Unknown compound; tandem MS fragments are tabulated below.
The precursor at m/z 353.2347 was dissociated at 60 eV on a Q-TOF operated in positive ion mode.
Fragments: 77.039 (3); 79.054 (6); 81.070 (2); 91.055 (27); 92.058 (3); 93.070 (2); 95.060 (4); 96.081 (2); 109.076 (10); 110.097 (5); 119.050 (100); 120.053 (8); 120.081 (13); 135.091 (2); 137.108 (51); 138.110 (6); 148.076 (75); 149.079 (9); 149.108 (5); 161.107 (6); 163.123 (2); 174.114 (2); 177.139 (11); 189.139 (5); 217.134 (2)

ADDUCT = [M+H]+
PRECURSOR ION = C21H29N4O+
FRAGMENTS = 148.076 C9H10NO+; 137.108 C8H13N2+; 120.081 C8H10N+; 119.050 C8H7O+; 91.055 C7H7+
DIAGNOSTIC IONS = 91.055 = benzyl/tropylium
FORMULA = C21H28N4O
GROUPS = amide, tertiary amine, benzene ring, pyrrolidine, imidazole
SMILES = c1c(CN2CCCC2c2nc3c(n2C)CCCC3)cccc1C(=O)NC
